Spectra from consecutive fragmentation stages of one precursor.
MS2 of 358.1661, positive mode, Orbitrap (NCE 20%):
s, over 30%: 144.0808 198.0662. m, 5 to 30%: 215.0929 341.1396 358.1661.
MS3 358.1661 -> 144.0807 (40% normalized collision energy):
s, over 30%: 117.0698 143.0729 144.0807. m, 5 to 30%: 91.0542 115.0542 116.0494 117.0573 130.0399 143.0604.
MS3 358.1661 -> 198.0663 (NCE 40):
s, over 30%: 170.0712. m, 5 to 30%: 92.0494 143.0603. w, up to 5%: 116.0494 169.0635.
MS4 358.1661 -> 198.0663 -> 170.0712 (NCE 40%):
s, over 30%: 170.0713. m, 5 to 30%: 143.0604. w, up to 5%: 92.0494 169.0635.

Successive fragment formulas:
C21H20N5O+ -(C11H10N4O)-> C10H10N+
C21H20N5O+ -(C10H12N2)-> C11H8N3O+ -(CO)-> C10H8N3+
Adduct	[M+H]+
Formula	C21H19N5O
Smiles	O=C(NCCc1c[nH]c2ccccc12)c1cccc(Nc2ncccn2)c1
